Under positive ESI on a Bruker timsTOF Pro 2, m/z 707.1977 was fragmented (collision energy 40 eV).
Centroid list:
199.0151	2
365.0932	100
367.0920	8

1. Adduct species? [2M+Na]+
2. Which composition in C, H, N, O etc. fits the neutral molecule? C18H18N2O3S
3. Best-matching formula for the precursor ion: C36H36N4NaO6S2+
4. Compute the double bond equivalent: 11
5. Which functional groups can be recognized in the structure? amide; methoxy; thioether; benzene ring
6. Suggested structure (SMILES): C1SCC(C(=O)Nc2ccc(OC)cc2)N1C(=O)c1ccccc1
